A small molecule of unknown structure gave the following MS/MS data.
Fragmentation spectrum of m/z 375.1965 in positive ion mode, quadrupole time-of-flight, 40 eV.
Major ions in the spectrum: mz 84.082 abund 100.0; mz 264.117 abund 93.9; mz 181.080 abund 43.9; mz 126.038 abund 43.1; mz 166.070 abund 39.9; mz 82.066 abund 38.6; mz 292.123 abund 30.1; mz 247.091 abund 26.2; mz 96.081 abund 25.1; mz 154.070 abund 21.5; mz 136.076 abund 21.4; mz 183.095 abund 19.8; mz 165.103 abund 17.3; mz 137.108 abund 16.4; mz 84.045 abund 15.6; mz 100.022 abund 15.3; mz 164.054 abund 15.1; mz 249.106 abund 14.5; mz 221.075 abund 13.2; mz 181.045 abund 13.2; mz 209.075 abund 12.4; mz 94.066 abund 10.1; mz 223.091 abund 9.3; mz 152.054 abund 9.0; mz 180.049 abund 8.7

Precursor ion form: [M+H]+. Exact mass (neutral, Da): 374.1889. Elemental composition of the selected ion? C18H27N6OS+. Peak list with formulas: 292.123 C13H18N5OS+, 181.080 C9H13N2S+, 166.070 C9H12NS+, 154.070 C8H12NS+, 126.038 C6H8NS+, 96.081 C6H10N+, 84.082 C5H10N+, 82.066 C5H8N+. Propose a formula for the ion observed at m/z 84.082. C5H10N+. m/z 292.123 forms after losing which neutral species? C5H9N. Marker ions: 84.082 = tetrahydropyridinium (piperidine type). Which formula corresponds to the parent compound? C18H26N6OS. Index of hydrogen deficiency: 9. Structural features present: amide; secondary amine; piperidine; thiazole. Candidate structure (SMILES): Cc1csc(C2CCCN(C(=O)c3nnn(C4CCNCC4)c3C)C2)n1.
